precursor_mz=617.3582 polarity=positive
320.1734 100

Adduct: [2M+Na]+
Formula: C18H23N3O
Instrument: Bruker timsTOF Pro 2
Collision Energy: 40 eV
Ccs: 247.5
